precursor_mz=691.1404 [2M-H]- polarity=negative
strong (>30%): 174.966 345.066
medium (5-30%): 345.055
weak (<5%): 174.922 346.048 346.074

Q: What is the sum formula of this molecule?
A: C14H19ClN2O4S
Q: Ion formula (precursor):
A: C28H37Cl2N4O8S2-
Q: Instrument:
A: Bruker timsTOF Pro 2
Q: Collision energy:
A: 20/40/60 eV combined
